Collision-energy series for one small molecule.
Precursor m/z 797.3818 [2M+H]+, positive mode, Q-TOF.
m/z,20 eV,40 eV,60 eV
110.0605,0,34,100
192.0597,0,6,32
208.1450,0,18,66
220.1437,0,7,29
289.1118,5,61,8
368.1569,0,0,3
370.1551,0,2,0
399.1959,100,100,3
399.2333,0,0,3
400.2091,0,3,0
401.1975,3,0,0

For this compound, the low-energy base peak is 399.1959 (C20H27N6OS+) and the high-energy base peak is 110.0605 (C6H8NO+).
Formula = C20H26N6OS
Smiles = CCc1cc2c(NCC3CC(=O)N(C)C3c3c(C)nn(C)c3C)ncnc2s1
